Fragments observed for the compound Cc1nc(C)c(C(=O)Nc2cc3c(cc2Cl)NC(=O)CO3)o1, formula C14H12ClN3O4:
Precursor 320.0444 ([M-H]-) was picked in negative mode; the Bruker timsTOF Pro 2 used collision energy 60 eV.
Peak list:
# Product m/z;INTENSITY;Annotation
90.000;22;C5NO-
96.046;82;C5H6NO-
116.013;17;C7H2NO-
130.018;36;
159.019;60;
167.986;16;C7H3ClNO2-
192.982;58;C8H2ClN2O2-
194.996;100;
CCS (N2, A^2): 174.4
